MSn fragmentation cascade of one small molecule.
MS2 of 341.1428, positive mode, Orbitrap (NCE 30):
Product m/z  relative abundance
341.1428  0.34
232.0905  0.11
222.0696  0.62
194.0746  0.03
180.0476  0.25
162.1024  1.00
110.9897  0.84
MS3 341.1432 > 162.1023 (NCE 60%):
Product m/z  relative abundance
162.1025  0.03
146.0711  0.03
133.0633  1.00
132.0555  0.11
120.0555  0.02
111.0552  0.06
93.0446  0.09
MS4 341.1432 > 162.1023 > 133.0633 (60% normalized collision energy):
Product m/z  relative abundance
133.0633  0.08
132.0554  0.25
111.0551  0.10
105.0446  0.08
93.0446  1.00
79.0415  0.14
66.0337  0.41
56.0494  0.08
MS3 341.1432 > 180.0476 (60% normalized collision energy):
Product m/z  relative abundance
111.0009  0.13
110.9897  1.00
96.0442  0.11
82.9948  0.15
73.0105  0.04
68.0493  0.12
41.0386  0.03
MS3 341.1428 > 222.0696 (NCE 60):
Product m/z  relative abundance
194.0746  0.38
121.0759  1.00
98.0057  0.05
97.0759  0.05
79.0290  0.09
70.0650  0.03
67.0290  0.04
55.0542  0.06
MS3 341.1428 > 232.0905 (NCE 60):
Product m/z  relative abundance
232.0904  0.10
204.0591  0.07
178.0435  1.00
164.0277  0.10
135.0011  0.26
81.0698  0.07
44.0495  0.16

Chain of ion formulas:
C18H21N4OS+ -(C9H9NOS)-> C9H12N3+ -(C2H5)-> C7H7N3+
C18H21N4OS+ -(C9H11N3)-> C9H10NOS+
- Selected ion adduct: [M+H]+
- What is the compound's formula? C18H20N4OS
- Translate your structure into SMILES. CCCc1nc2cccnc2n1C1CCN(C(=O)c2ccsc2)C1
- Title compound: 3-{2-PROPYL-3H-IMIDAZO[4,5-B]PYRIDIN-3-YL}-1-(THIOPHENE-3-CARBONYL)PYRROLIDINE
